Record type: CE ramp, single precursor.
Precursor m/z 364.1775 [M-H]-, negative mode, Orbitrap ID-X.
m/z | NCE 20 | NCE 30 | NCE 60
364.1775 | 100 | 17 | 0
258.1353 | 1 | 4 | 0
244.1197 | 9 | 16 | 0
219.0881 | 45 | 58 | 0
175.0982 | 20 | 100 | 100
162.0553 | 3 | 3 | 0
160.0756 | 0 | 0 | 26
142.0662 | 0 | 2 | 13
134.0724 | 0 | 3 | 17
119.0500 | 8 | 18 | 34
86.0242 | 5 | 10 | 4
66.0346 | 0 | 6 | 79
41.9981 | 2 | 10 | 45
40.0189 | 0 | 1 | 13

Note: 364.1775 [C20H22N5O2-] is the top peak at low CE, replaced by 175.0982 [C9H11N4-] once the energy is high.
- What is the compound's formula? C20H23N5O2
- Can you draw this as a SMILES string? Cc1nn(C)c(C)c1-c1cc(C(=O)N2CCOC(c3ccccc3)C2)[nH]n1
